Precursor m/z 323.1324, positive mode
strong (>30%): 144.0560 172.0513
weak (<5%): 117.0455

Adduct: [M+H]+
Formula: C15H16F2N4O2
Fragments: 144.0560 C8H6N3+
Rdbe: 9
Groups: amide; alcohol; benzene ring; piperidine
Smiles: n1cnc(-c2cccc(C(=O)N3CCC(O)(C(F)F)CC3)c2)[nH]1
Instrument: Bruker timsTOF Pro 2
Collision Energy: 40 eV
Ccs: 174.3
